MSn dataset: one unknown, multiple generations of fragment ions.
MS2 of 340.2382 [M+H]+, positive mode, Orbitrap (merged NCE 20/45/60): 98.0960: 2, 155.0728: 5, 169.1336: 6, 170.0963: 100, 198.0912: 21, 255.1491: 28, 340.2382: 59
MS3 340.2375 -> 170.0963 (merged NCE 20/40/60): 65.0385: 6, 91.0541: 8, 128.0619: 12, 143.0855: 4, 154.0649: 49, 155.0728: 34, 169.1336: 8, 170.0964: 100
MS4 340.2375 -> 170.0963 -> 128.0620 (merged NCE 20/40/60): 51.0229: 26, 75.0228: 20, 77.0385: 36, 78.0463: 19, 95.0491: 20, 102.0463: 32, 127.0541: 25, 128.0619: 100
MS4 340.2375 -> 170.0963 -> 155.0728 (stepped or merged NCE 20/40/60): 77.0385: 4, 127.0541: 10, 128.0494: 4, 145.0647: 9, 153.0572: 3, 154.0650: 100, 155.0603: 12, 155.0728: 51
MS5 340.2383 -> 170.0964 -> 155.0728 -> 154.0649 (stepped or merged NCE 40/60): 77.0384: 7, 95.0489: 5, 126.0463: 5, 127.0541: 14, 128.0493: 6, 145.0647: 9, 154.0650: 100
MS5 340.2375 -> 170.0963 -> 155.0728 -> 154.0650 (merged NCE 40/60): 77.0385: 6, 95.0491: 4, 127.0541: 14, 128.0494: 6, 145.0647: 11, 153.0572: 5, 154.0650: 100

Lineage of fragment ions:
C21H30N3O+ -(C9H18N2O)-> C12H12N+ -(C2H4N)-> C10H8+
C21H30N3O+ -(C9H18N2O)-> C12H12N+ -(CH3)-> C11H9N+ -(H)-> C11H8N+
C21H30N3O+ -(C9H18N2O)-> C12H12N+ -(CH3)-> C11H9N+ -(H)-> C11H8N+
Question: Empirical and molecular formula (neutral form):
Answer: C21H29N3O
Question: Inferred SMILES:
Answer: Cc1ccc(-n2cccc2CC(=O)NCCCN2CCCCC2)cc1
Question: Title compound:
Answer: 2-[1-(4-METHYLPHENYL)-1H-PYRROL-2-YL]-N-[3-(PIPERIDIN-1-YL)PROPYL]ACETAMIDE
